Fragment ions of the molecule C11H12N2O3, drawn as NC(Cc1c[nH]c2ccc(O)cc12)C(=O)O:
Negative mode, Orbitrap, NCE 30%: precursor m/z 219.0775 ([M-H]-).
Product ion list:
high (above 30% of base peak): 74.024 [C2H4NO2-] 132.045 [C8H6NO-] 144.045 [C9H6NO-]. mid (5-30%): 72.009 [C2H2NO2-] 158.061 [C10H8NO-] 175.087 [C10H11N2O-] 219.077 [C11H11N2O3-]. low (below 5%): 124.016.
